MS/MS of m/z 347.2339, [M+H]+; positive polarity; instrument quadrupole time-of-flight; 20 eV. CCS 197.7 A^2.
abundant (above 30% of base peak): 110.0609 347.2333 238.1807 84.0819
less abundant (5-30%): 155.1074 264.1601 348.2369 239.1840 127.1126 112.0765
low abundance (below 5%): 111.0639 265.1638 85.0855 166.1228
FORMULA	C20H30N2O3
SMILES	Cc1cnccc1OC1CCN(C(=O)C2CCCOC2C(C)C)CC1
